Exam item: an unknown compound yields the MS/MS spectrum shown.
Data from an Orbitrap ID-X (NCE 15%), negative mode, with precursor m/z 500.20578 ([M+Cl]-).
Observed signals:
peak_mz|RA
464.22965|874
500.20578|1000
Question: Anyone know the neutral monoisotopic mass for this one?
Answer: 465.2376
Question: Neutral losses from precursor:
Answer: ClH (hydrogen chloride) to 464.22965
Question: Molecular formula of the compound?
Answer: C25H31N5O4
Question: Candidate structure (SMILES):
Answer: O=C(NCCN1CCOCC1)Nc1ccc(C(=O)C=Cc2cccc(N3CCOCC3)n2)cc1
